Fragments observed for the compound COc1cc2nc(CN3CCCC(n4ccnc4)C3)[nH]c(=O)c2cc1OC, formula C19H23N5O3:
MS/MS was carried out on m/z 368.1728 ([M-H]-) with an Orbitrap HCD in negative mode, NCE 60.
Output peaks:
338.125  62
310.171  32
310.131  577
286.120  32
271.096  40
270.088  51
242.093  96
204.053  360
203.046  225
202.038  41
189.030  594
188.022  41
175.051  31
174.043  52
161.035  1000
67.030  841
